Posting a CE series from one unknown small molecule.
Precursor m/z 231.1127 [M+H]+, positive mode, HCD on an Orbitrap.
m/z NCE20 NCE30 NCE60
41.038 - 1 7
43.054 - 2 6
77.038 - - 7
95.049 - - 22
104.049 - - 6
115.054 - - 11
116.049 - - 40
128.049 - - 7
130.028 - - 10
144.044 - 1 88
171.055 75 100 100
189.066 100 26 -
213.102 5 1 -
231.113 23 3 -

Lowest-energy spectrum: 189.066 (C10H9N2O2+) on top. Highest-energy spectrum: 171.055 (C10H7N2O+) on top.
FRAGMENTS: 189.066 C10H9N2O2+, 171.055 C10H7N2O+
FORMULA: C13H14N2O2
NAME: 5-phenyl-1-(propan-2-yl)-1H-pyrazole-4-carboxylic acid
SMILES: CC(C)n1ncc(C(=O)O)c1-c1ccccc1
